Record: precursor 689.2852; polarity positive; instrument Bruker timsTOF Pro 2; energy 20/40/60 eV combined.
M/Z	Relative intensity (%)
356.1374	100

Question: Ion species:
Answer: [2M+Na]+
Question: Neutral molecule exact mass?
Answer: 333.1477
Question: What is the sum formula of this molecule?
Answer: C20H19N3O2
